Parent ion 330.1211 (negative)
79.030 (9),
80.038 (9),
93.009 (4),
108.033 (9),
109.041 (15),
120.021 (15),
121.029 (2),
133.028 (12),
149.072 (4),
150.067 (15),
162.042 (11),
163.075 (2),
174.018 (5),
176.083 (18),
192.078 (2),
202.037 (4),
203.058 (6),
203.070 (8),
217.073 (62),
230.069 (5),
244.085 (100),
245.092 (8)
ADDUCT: [M-H]-
FORMULA: C15H17N5O4
FRAGMENTS: 244.085 C11H10N5O2-; 230.069 C10H8N5O2-; 176.083 C9H10N3O-; 150.067 C7H8N3O-; 120.021 C5H2N3O-; 109.041 C5H5N2O-; 80.038 C4H4N2-; 79.030 C4H3N2-
SMILES: N(C(=O)c1cnc(C(=O)O)cn1)C(c1nc(C2CC2)no1)C(C)C
INSTRUMENT: Bruker timsTOF Pro 2
COLLISION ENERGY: 40 eV
CCS: 193.3
